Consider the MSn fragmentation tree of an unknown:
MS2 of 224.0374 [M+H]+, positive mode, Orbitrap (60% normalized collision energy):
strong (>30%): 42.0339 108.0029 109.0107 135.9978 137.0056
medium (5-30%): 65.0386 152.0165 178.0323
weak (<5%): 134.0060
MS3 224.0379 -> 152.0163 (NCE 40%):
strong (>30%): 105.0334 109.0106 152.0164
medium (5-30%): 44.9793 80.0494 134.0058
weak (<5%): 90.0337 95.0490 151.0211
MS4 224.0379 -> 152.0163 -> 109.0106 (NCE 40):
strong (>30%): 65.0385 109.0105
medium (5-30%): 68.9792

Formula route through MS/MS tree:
C10H10NO3S+ -(C3H4O2)-> C7H6NOS+ -(CHNO)-> C6H5S+
Q: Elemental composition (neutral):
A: C10H9NO3S
Q: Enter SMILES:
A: c12ccccc1sn(C(C)C(=O)O)c2=O
